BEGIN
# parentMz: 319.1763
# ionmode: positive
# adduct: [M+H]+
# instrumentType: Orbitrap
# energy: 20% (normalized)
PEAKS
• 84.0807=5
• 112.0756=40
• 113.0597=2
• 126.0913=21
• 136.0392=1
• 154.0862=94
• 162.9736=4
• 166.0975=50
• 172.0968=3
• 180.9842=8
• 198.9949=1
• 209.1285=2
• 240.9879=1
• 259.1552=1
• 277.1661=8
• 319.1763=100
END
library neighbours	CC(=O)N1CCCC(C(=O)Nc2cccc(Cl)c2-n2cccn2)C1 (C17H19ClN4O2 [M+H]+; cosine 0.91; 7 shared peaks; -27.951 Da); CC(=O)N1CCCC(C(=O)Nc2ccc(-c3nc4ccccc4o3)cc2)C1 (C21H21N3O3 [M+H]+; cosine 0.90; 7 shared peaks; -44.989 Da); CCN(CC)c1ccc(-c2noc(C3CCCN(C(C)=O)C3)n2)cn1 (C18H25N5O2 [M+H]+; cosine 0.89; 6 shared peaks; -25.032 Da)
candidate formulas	C16H22N4O3 (-0.5 ppm), C16H30O2S2 (+0.9 ppm), C11H22F4N4O2 (+3.6 ppm), C13H23FN4O4 (-4.1 ppm), C16H25ClF2N2 (+5.0 ppm); 15 CHNOPSFCl formulas within 5 ppm
formula	C16H22N4O3
precursor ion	C16H23N4O3+
fragments	166.0975 C8H12N3O+, 154.0862 C8H12NO2+, 112.0756 C6H10NO+
smiles	CC(=O)N1CCCC(C(=O)Nc2cc(C(=O)N(C)C)ccn2)C1
